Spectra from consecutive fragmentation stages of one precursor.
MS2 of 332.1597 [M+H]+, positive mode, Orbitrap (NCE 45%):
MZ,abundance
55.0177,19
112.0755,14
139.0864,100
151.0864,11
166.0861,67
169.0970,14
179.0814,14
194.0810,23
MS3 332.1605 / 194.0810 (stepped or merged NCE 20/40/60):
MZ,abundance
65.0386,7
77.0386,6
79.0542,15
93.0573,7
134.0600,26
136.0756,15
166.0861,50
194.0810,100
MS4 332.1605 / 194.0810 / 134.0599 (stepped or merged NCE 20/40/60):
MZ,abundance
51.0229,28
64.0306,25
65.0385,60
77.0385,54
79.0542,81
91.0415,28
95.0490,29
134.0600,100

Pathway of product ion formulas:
C17H22N3O4+, minus C7H10N2O gives C10H12NO3+, minus C2H4O2 gives C8H8NO+
Proposed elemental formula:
C17H21N3O4
Inferred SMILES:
COc1cc(NC(=O)Cn2cnc(C(C)C)cc2=O)cc(OC)c1
